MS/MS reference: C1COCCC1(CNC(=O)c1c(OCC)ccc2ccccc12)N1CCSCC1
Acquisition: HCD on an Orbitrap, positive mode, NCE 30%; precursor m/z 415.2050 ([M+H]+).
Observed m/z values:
strong (>30%): 199.0753 312.1595
medium (5-30%): 104.0528
weak (<5%): 415.2053
